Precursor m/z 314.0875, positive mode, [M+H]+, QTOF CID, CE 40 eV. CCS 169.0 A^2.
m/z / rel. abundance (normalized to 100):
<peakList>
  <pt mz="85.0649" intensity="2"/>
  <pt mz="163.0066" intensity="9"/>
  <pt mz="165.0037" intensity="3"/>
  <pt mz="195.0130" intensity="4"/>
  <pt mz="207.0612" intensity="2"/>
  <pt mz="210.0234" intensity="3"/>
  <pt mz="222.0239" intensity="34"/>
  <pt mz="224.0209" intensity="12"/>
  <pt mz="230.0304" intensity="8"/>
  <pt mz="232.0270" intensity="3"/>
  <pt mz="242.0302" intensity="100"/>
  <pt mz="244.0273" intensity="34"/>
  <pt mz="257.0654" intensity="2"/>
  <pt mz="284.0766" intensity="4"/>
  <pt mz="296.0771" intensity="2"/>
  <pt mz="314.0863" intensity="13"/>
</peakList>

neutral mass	313.0793
precursor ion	C14H15ClF2N3O+
fragments	284.0766 C13H13ClF2N3+, 242.0302 C10H7ClF2N3+, 230.0304 C9H7ClF2N3+
neutral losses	CH2O (formaldehyde) to 284.0766
formula	C14H14ClF2N3O
rdbe	8
groups	alcohol, aniline nitrogen, benzene ring, pyrimidine, aryl chloride
smiles	CC1(CO)CN(c2nc(C(F)F)nc3ccc(Cl)cc23)C1
